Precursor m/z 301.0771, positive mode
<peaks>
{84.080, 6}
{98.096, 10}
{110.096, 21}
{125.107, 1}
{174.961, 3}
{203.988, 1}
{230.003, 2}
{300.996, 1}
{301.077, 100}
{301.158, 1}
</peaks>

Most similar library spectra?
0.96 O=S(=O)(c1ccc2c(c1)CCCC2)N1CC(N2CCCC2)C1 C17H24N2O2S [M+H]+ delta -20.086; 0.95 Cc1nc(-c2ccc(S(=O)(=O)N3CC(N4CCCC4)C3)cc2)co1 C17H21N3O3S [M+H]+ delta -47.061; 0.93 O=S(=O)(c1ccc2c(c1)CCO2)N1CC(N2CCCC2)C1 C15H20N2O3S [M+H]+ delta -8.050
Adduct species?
[M+H]+
Which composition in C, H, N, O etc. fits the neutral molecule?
C13H17ClN2O2S
Fragmentation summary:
110.096 C7H12N+; 98.096 C6H12N+; 84.080 C5H10N+
Which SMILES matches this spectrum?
O=S(=O)(c1cccc(Cl)c1)N1CC(N2CCCC2)C1
Instrument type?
Orbitrap ID-X
Which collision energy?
NCE 20%
